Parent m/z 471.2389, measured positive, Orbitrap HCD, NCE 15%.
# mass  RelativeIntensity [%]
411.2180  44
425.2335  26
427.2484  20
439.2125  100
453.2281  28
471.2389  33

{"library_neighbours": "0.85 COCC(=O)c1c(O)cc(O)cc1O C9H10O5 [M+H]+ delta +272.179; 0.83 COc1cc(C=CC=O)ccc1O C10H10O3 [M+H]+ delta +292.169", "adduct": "[M+H]+", "neutral_mass": "470.2305", "formula": "C27H34O7", "fragments": "453.2281 C27H33O6+, 439.2125 C26H31O6+, 427.2484 C26H35O5+, 425.2335 C26H33O5+, 411.2180 C25H31O5+", "neutral_losses": "H2O (water) to 453.2281; CH4O (methanol) to 439.2125; CO2 (carbon dioxide) to 427.2484; CH2O2 (formic acid (or H2O + CO)) to 425.2335", "class": "Prenol lipids / Triterpenoids", "np_class": "Terpenoids > Triterpenoids > Limonoids", "name": "Methyl angolensate", "smiles": "C=C1C2CCC3(C)C(c4ccoc4)OC(=O)CC13OC1CC(=O)C(C)(C)C(CC(=O)OC)C12C", "reported_from": "Swietenia mahagoni, Khaya senegalensis, Entandrophragma angolense and others"}
